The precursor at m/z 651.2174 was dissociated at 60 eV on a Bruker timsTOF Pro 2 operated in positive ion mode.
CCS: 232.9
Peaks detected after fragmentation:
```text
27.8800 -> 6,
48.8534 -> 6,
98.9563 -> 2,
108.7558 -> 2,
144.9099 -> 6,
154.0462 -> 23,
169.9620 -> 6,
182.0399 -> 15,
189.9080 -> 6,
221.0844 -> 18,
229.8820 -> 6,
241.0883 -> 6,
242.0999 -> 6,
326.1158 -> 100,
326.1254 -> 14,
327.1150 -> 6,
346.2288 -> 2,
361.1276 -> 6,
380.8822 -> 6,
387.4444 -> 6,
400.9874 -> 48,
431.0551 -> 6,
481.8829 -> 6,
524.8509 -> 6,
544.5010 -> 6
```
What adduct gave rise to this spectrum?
[2M+H]+
How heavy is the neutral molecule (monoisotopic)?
325.1038
Q: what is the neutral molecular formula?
C15H14F3N3O2
The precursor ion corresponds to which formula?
C30H29F6N6O4+
Structure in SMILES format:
O=C(c1cnn(-c2ccccc2)c1)N1CCC(O)(C(F)(F)F)C1
